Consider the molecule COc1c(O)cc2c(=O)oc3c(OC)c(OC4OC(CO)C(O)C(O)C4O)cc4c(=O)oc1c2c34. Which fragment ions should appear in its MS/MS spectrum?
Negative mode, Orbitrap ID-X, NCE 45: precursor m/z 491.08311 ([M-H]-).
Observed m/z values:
(285.00269, 0.04)
(297.97397, 0.10)
(312.99728, 1.00)
(328.02063, 0.30)
